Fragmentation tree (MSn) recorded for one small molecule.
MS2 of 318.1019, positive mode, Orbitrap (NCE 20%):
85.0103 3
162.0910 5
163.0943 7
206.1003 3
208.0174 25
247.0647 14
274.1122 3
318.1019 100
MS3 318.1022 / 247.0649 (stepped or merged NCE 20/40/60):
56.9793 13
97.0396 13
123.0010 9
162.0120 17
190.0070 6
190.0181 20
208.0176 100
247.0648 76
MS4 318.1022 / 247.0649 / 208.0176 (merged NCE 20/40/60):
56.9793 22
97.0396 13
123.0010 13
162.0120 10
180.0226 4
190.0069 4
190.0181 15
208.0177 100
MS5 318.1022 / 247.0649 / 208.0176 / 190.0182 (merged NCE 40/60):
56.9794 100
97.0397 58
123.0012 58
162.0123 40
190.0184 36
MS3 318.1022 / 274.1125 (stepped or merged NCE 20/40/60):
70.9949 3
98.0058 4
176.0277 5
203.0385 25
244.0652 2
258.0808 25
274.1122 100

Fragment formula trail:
C14H16N5O2S+, minus C3H5NO gives C11H11N4OS+
C14H16N5O2S+, minus CO2 gives C13H16N5S+
{"adduct": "[M+H]+", "formula": "C14H15N5O2S", "smiles": "O=C(c1csc(-c2ncccn2)n1)N1CC(=O)N(C)C(C)C1"}
